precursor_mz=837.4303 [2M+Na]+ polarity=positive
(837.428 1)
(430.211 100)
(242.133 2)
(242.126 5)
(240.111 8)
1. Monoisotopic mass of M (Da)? 407.2209
2. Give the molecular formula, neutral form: C24H29N3O3
3. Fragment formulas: 430.211 C24H29N3NaO3+, 242.126 C12H17N3NaO+, 240.111 C12H15N3NaO+
4. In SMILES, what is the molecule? O=C(C(C)Oc1ccc2c(c1)CCC2)N1CCCC(C(=O)Nc2ccc(C)cn2)C1
5. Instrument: Bruker timsTOF Pro 2
6. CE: stepped 20/40/60 eV
7. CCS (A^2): 280.3
